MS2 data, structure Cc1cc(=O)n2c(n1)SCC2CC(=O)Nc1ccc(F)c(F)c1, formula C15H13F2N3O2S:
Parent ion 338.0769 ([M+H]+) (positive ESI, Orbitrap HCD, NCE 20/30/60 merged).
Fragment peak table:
MZ = 94.0647,122.0596,126.0004,140.0303,143.0273,148.0553,153.0380,168.0616,181.0430,196.0569,209.0382,338.0771
relative abundance = 0.04,0.31,0.06,0.17,0.15,0.09,0.10,0.37,0.23,1.00,0.79,0.42
ion = -,-,C5H4NOS+,C7H4F2N+,C5H7N2OS+,C9H7FN+,-,C9H8F2N+,C8H9N2OS+,C10H8F2NO+,C9H9N2O2S+,C15H14F2N3O2S+
